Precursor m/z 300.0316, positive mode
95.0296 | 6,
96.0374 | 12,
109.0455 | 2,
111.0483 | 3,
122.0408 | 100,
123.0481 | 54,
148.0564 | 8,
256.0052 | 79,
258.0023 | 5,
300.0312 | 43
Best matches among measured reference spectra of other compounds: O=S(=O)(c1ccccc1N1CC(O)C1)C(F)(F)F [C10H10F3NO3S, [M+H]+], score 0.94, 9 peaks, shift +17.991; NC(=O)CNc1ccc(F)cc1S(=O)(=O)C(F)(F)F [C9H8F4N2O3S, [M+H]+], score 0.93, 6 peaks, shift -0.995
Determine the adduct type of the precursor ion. [M+H]+
Which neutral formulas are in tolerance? C8H4ClF2N9 (-1.0 ppm), C10H9F4NO3S (+1.3 ppm), C13H11F2NOS2 (-2.3 ppm), C8H9N7O2S2 (-5.3 ppm), C8H9ClF3N5S (+8.0 ppm); 56 CHNOPSFCl formulas within 10 ppm
Give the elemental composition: C10H9F4NO3S
Product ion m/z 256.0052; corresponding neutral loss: C2H4O
Inferred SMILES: O=S(=O)(c1cc(F)ccc1N1CC(O)C1)C(F)(F)F
MS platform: Bruker timsTOF Pro 2
CE: stepped 20/40/60 eV
CCS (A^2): 151.8
